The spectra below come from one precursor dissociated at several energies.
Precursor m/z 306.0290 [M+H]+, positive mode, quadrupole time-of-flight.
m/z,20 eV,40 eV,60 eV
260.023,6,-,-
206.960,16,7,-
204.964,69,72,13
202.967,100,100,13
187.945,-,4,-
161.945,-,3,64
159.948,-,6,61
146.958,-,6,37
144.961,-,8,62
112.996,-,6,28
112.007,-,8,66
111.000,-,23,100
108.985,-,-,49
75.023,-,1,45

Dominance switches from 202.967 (C8H5Cl2O2+) to 111.000 (C6H4Cl+) across the collision energy range.
Fragments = 202.967 C8H5Cl2O2+, 159.948 C6H2Cl2O+, 144.961 C6H3Cl2+, 112.007 C6H5Cl+, 111.000 C6H4Cl+, 108.985 C6H2Cl+
Formula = C12H13Cl2NO4
Smiles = COc1c(Cl)cc(C(=O)NC(C)(C)C(=O)O)cc1Cl
Name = 2-[(3,5-dichloro-4-methoxyphenyl)formamido]-2-methylpropanoic acid
